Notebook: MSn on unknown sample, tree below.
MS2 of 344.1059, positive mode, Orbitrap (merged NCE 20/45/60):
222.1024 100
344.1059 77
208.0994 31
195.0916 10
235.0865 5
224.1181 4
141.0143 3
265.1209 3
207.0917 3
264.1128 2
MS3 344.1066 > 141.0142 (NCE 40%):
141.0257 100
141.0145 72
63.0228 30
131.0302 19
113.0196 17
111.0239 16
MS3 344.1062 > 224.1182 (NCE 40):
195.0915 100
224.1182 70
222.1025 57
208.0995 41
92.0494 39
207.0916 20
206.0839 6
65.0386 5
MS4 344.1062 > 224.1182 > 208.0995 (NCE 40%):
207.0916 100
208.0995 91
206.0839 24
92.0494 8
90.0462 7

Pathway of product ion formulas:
C17H18N3O3S+ -(C3H4O3S)-> C14H14N3+ -(H2N)-> C14H12N2+
Which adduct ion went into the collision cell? [M+H]+
What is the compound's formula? C17H17N3O3S
Deduced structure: CS(=O)(=O)CC(=O)NCc1ccc(-n2cnc3ccccc32)cc1
